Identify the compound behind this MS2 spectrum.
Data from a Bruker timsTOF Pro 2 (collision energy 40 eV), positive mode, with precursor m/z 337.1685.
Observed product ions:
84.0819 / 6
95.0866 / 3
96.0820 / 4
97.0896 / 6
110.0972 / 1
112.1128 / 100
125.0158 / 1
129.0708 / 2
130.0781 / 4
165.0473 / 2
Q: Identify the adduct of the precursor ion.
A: [M+H]+
Q: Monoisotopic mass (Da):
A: 336.1605
Q: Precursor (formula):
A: C18H26ClN2O2+
Q: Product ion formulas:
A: 130.0781 C10H10+; 112.1128 C7H14N+; 97.0896 C6H11N+; 96.0820 C6H10N+; 84.0819 C5H10N+
Q: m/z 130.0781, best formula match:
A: C10H10+
Q: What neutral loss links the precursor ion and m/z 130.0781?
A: C8H16ClN2O2
Q: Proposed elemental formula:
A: C18H25ClN2O2
Q: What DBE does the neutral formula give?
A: 7
Q: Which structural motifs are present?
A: alcohol; urea; benzene ring; pyrrolidine; aryl chloride
Q: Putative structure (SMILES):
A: CC(C)(O)C1CCCN1C(=O)NC1CC(c2ccccc2Cl)C1
Q: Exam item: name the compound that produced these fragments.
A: 2-(2-hydroxypropan-2-yl)-N-[(1r,3r)-3-(2-chlorophenyl)cyclobutyl]pyrrolidine-1-carboxamide
